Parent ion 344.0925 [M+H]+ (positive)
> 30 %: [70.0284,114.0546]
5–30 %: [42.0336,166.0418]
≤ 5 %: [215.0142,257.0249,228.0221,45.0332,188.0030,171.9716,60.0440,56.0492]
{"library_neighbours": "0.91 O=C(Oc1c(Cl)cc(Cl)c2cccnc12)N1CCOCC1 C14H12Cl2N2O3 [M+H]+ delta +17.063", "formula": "C15H19Cl2N3O2", "fragments": "215.0142 C9H9Cl2N2+, 166.0418 C9H9ClN+, 114.0546 C5H8NO2+, 70.0284 C3H4NO+, 42.0336 C2H4N+", "smiles": "O=C(N1CCOCC1)N1CCN(c2ccc(Cl)c(Cl)c2)CC1", "instrument": "Orbitrap ID-X", "collision_energy": "NCE 60"}
